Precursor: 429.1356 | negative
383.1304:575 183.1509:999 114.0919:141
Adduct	[M+HCOO]-
Formula	C19H26Cl2N2O2
Neutral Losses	CH2O2 (formic acid from the adduct) to 383.1304
Smiles	CC(C)CNC(=O)C1CCCN(C(=O)CCc2cccc(Cl)c2Cl)C1
Name	1-[3-(2,3-dichlorophenyl)propanoyl]-N-(2-methylpropyl)piperidine-3-carboxamide
Instrument	Bruker timsTOF Pro 2
Collision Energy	stepped 20/40/60 eV
Ccs	201.9
